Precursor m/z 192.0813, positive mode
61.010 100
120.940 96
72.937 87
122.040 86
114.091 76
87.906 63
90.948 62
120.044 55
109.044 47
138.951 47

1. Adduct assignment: [M+H-H2O]+
2. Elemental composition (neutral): C11H12FNO2
3. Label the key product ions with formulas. 122.040 C7H5FN+, 109.044 C7H6F+
4. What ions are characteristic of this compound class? 109.044 = fluorobenzyl
5. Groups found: carboxylic acid, aniline nitrogen, benzene ring, pyrrolidine, aryl fluoride
6. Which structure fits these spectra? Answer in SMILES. O=C(O)C1CCN(c2ccccc2F)C1
7. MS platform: Orbitrap ID-X
8. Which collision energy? 45% (normalized)
